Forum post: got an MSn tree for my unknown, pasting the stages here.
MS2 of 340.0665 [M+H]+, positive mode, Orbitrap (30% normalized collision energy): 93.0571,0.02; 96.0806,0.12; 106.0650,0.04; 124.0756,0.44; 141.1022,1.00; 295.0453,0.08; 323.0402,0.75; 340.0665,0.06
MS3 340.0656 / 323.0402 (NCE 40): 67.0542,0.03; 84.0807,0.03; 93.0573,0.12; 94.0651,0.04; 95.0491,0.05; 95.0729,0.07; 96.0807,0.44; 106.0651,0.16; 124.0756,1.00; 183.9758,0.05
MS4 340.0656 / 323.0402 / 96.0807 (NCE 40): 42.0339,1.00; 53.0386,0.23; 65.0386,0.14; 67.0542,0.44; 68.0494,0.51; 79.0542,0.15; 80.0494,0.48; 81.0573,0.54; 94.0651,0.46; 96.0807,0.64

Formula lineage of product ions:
C14H19BrN3O2+, minus H3N gives C14H16BrN2O2+, minus C8H6BrNO2 gives C6H10N+
Formula	C14H18BrN3O2
Smiles	NC(=O)C1CCN(CC(=O)Nc2ccc(Br)cc2)CC1
